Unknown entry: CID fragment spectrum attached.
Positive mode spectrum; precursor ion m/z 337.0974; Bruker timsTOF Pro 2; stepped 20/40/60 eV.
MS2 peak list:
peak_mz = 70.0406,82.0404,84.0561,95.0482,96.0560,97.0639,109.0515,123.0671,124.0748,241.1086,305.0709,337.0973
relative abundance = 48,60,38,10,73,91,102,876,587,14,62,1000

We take [M+H]+, so the intact neutral weighs 337.0974 - 1.0073 = 336.0901 Da.
10 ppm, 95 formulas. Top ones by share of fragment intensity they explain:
C14H13F5N2O2 +1.2 ppm, 100%
C9H11F3N8O3 -1.5 ppm, 100%
C14H16N4O4S +2.7 ppm, 100%
Same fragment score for C14H16N4O4S and C14H13F5N2O2; reported formula C14H16N4O4S (error +2.7 ppm, RDBE 9).
Fragment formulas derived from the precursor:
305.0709 C13H13N4O3S+, loss of methanol (CH4O)
123.0671 C5H7N4+, loss of C9H10O4S
109.0515 C4H5N4+, loss of C10H12O4S
96.0560 C4H6N3+, loss of C10H11NO4S
84.0561 C3H6N3+, loss of C11H11NO4S
82.0404 C3H4N3+, loss of C11H13NO4S
70.0406 C2H4N3+, loss of C12H13NO4S
We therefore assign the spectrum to c12ncnn1CCCN2S(=O)(=O)c1cccc(C(=O)OC)c1C, a compound of formula C14H16N4O4S.
